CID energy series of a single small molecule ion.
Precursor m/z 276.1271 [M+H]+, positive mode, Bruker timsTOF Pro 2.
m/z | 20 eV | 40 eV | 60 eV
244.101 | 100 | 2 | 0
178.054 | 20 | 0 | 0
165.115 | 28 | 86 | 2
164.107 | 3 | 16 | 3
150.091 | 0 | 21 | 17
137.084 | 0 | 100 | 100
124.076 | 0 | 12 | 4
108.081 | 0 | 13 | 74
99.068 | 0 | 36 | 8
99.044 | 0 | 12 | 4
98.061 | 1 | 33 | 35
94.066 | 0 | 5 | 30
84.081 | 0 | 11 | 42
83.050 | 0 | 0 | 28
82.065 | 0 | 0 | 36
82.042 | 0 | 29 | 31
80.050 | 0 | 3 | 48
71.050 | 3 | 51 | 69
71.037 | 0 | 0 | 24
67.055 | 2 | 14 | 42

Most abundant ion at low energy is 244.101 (C11H18NO3S+); at high energy it is 137.084 (C8H11NO+).
Major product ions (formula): 244.101 C11H18NO3S+, 178.054 C6H12NO3S+, 165.115 C10H15NO+, 164.107 C10H14NO+, 150.091 C9H12NO+, 137.084 C8H11NO+, 124.076 C7H10NO+, 108.081 C7H10N+. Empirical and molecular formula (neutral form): C12H21NO4S. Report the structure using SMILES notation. COC1CCCC1NC(=O)C1(S(C)(=O)=O)CCC1.
